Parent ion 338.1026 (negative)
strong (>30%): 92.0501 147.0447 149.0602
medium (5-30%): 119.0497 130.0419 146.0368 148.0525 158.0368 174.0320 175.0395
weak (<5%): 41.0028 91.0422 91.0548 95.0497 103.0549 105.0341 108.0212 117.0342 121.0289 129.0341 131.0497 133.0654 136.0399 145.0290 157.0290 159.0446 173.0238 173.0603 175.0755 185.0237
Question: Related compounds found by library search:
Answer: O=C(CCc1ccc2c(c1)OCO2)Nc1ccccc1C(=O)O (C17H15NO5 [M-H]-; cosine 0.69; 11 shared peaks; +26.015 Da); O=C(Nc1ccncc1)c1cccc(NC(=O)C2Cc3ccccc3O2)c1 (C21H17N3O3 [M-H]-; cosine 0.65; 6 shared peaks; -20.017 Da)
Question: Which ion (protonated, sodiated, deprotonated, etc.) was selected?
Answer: [M-H]-
Question: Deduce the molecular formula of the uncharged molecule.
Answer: C19H17NO5
Question: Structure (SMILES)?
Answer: O=C(O)c1ccc(NC(=O)C2CC2c2ccc3c(c2)OCCO3)cc1
Question: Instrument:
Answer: Orbitrap ID-X
Question: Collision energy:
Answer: 60% (normalized)
